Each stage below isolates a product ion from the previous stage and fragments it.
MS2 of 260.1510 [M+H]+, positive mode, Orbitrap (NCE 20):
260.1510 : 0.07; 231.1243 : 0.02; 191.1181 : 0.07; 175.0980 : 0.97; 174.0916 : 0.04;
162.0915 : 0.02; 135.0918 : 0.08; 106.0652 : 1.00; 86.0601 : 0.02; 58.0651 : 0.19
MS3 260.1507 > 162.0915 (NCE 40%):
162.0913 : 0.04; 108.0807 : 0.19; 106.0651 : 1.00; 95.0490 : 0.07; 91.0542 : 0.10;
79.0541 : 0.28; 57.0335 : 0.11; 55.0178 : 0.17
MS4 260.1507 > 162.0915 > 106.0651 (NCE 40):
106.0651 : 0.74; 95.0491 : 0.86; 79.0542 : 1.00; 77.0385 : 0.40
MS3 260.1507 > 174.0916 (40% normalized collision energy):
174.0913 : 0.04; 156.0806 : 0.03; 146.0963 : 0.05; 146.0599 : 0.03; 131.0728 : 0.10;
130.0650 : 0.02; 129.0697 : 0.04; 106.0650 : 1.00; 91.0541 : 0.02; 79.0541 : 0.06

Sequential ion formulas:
C13H18N5O+ -(C3H6N4)-> C10H12NO+ -(C3H4O)-> C7H8N+
C13H18N5O+ -(C2H6N4)-> C11H12NO+
Question: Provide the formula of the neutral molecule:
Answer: C13H17N5O
Question: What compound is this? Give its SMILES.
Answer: CC(CN)C(=O)Nc1cccc(Cn2cncn2)c1
Question: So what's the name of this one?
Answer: 3-amino-2-methyl-N-{3-[(1H-1,2,4-triazol-1-yl)methyl]phenyl}propanamide
